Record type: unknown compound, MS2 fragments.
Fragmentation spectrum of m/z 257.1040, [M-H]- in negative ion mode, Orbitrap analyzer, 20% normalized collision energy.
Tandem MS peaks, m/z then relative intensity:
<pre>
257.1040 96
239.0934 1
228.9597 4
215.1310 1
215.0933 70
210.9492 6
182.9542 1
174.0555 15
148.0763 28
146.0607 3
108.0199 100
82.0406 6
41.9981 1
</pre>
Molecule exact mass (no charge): 258.1117. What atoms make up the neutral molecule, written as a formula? C13H14N4O2. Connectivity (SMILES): CC(=O)NC(C(=O)Nc1ccn[nH]1)c1ccccc1.
